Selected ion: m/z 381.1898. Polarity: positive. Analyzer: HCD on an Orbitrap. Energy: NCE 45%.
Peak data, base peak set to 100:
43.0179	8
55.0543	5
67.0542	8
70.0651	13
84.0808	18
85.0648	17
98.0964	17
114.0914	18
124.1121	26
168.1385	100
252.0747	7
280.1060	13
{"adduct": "[M+H]+", "precursor_ion": "C19H24F3N4O+", "fragments": "168.1385 C10H18NO+; 124.1121 C8H14N+; 114.0914 C6H12NO+; 85.0648 C5H9O+; 84.0808 C5H10N+", "diagnostic_ions": "84.0808 = tetrahydropyridinium (piperidine type)", "formula": "C19H23F3N4O", "groups": "tertiary amine; aniline nitrogen; benzene ring; piperidine; pyrimidine; trifluoromethyl", "smiles": "FC(F)(F)c1nc(NC2CCN(CC3CCCO3)CC2)c2ccccc2n1"}
